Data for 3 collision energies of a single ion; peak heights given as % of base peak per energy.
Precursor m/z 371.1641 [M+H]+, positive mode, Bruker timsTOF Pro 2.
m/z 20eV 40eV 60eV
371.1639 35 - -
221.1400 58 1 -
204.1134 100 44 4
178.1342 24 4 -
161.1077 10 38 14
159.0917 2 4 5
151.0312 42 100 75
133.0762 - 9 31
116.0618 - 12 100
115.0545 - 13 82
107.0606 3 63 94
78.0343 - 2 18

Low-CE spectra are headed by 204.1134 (C11H14N3O+); high-CE spectra are headed by 116.0618 (C9H8+).
FRAGMENTS: 221.1400 C11H17N4O+; 204.1134 C11H14N3O+; 178.1342 C10H16N3+; 161.1077 C10H13N2+; 151.0312 C9H8Cl+; 133.0762 C8H9N2+; 116.0618 C9H8+; 115.0545 C9H7+
FORMULA: C20H23ClN4O
SMILES: N1(c2ccccn2)CCC(NC(=O)NC2CCc3cc(Cl)ccc32)CC1
